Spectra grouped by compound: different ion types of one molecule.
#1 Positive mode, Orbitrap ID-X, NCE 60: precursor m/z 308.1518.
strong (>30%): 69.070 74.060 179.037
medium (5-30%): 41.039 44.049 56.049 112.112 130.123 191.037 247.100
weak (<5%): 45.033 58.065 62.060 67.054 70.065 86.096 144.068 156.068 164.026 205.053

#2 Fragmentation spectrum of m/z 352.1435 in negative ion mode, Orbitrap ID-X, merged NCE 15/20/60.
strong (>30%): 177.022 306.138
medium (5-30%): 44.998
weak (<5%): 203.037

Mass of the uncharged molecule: 307.1445 from 308.1518 as [M+H]+, 307.1453 from 352.1435 as [M+HCOO]-.
FORMULA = C16H22ClN3O
FRAGMENTS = from the [M+HCOO]- precursor, 306.138 C16H21ClN3O-
SMILES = CC(CCCNCCO)Nc1ccnc2cc(Cl)ccc12
NAME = Cletoquine
